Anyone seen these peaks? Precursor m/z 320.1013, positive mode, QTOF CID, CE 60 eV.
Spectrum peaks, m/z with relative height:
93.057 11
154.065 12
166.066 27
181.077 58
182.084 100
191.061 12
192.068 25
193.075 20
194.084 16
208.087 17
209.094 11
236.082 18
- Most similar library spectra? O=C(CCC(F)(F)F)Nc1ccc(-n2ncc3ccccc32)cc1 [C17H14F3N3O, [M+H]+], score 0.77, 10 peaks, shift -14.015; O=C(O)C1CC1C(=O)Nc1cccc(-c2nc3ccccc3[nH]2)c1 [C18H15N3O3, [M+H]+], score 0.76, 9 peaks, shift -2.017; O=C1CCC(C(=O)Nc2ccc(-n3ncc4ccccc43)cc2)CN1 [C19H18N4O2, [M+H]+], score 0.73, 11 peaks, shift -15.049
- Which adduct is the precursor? [M+H]+
- If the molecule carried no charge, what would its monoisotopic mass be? 319.0932
- Candidate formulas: C16H12F3N3O (+2.4 ppm), C13H13N5O5 (+7.4 ppm), C8H22N3O6PS (-8.4 ppm), C15H14FN3O4 (-8.8 ppm), C9H17F3N3O4P (+9.9 ppm); 61 CHNOPSFCl formulas within 10 ppm
- Formula: C16H12F3N3O
- Formula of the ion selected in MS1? C16H13F3N3O+
- Compound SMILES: O=C(CC(F)(F)F)Nc1ccc(-n2ncc3ccccc32)cc1
- What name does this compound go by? 3,3,3-trifluoro-N-[4-(1H-indazol-1-yl)phenyl]propanamide
